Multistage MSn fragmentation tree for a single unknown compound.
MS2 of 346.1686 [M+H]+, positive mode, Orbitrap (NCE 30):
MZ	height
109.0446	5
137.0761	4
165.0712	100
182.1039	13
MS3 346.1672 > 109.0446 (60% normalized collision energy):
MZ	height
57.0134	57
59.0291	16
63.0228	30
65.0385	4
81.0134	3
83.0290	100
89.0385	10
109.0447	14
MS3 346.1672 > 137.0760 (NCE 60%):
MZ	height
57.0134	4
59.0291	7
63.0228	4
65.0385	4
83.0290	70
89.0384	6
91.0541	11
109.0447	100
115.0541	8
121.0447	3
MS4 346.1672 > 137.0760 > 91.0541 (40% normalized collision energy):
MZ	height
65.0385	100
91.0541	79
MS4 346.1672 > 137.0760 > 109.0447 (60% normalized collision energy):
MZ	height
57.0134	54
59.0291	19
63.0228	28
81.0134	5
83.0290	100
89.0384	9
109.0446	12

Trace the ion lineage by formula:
C17H21FN5O2+ -(C10H15N5O2)-> C7H6F+
C17H21FN5O2+ -(C8H11N5O2)-> C9H10F+ -(C2H3F)-> C7H7+
C17H21FN5O2+ -(C8H11N5O2)-> C9H10F+ -(C2H4)-> C7H6F+
formula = C17H20FN5O2
smiles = Cc1nc2n(n1)CCN(C(=O)NC1CCCOc3cc(F)ccc31)C2
